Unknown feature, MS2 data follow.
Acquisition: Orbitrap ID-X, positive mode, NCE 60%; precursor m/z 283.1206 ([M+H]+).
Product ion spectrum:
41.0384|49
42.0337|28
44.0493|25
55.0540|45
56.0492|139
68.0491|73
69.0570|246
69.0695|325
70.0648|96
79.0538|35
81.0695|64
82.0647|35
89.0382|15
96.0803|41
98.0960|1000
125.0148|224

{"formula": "C14H19ClN2O2", "smiles": "CCC1(O)CCN(C(=O)NCc2cccc(Cl)c2)C1"}
